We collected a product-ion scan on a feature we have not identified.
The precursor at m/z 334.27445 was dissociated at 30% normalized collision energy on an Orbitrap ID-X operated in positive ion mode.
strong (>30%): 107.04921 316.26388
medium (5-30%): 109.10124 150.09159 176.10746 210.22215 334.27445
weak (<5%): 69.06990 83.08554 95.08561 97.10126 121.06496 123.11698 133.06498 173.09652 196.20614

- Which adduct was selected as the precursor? [M+H]+
- Best-fit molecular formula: C21H35NO2
- SMILES: CCC(C)CC(C)C=CCCC(O)C(Cc1ccc(O)cc1)NC
- Proper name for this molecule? 4-[(E)-3-Hydroxy-8,10-dimethyl-2-(methylamino)dodec-6-enyl]phenol
